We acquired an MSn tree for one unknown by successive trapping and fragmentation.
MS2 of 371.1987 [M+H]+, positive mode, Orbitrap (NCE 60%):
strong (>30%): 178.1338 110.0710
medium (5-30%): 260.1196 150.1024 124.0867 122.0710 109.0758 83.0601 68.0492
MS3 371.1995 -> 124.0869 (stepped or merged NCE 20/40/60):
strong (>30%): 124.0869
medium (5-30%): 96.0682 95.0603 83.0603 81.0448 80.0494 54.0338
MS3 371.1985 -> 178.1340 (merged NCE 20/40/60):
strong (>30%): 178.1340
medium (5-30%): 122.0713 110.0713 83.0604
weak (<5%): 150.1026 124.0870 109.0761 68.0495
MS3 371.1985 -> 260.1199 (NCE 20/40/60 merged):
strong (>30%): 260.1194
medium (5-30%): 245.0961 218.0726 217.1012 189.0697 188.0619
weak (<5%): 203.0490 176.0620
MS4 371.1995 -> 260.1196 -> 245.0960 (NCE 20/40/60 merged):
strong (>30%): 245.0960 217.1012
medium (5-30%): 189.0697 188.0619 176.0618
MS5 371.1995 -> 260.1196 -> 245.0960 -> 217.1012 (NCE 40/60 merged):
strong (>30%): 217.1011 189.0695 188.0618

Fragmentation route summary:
C19H24FN6O+ -(C13H14FN3O)-> C6H10N3+
C19H24FN6O+ -(C9H8FN3O)-> C10H16N3+
C19H24FN6O+ -(C5H9N3)-> C14H15FN3O+ -(CH3)-> C13H12FN3O+ -(CO)-> C12H12FN3+
FORMULA: C19H23FN6O
SMILES: COc1ccc2c(NC3CCCN(c4cc(C)nn4C)C3)ncnc2c1F
NAME: N-[1-(1,3-dimethyl-1H-pyrazol-5-yl)piperidin-3-yl]-8-fluoro-7-methoxyquinazolin-4-amine
